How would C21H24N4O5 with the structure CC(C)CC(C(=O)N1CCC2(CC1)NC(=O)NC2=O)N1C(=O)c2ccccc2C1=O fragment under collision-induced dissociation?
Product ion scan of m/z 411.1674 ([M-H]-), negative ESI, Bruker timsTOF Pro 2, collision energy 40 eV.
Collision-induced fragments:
ABUNDANT, > 30 %	168.078 [C7H10N3O2-] 411.169 [C21H23N4O5-]
LESS ABUNDANT, 5–30 %	146.025 [C8H4NO2-] 215.119 [C13H15N2O-] 259.109 [C14H15N2O3-] 264.136 [C13H18N3O3-]
LOW ABUNDANCE, ≤ 5 %	159.032 167.070 215.095 [C11H11N4O-] 216.103 [C13H14NO2-]
